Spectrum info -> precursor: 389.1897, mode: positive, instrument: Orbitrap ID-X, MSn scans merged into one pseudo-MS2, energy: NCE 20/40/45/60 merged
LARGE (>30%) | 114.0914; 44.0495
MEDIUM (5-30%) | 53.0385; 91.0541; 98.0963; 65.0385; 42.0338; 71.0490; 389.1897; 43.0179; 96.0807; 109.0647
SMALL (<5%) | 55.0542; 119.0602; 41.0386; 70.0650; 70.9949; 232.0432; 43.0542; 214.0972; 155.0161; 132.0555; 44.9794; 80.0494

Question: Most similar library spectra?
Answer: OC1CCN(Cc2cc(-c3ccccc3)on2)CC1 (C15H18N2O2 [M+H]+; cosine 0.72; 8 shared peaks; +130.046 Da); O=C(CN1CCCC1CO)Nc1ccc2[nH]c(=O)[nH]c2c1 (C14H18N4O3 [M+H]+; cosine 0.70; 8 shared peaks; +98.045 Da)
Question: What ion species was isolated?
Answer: [M+H]+
Question: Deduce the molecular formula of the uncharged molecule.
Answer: C21H28N2O3S
Question: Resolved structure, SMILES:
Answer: C1(O)CCN(CCC(NS(=O)(=O)c2ccc(C)cc2)c2ccccc2)CC1
